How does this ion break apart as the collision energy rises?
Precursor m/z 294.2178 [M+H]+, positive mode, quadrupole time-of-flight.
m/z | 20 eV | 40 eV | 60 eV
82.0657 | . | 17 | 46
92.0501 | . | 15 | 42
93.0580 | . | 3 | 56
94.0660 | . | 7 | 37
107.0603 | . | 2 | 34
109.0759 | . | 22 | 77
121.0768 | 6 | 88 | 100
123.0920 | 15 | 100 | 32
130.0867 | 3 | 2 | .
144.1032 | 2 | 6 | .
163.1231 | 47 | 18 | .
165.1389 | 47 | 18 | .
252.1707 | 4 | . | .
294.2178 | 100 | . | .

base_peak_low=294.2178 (C16H28N3O2+); base_peak_high=121.0768 (C7H9N2+)
1. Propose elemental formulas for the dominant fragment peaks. 165.1389 C10H17N2+, 163.1231 C10H15N2+, 123.0920 C7H11N2+, 121.0768 C7H9N2+, 109.0759 C6H9N2+, 107.0603 C6H7N2+, 94.0660 C6H8N+, 93.0580 C6H7N+
2. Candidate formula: C16H27N3O2
3. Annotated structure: COC1CC(CO)N(Cc2ccc(N(C)C(C)C)nc2)C1
